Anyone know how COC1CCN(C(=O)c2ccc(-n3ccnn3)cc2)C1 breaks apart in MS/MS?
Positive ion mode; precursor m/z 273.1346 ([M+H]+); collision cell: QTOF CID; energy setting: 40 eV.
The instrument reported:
high, >30%: 89.039 116.050 144.045
mid, 5-30%: 75.023 100.040 104.026 273.135
Collision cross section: 165.9
